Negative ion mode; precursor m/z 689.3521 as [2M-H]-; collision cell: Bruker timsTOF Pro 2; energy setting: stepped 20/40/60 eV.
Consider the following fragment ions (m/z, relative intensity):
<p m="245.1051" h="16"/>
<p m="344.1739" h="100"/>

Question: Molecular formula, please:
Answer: C17H23N5O3
Question: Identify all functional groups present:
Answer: amide, alcohol, tertiary amine, piperidine, pyrrolidine, pyrazole, pyrimidine
Question: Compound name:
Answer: 5-{[3-hydroxy-3-(pyrrolidine-1-carbonyl)piperidin-1-yl]methyl}-4H,7H-pyrazolo[1,5-a]pyrimidin-7-one
Question: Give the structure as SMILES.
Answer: O=C(N1CCCC1)C1(O)CCCN(Cc2cc(=O)n3nccc3[nH]2)C1
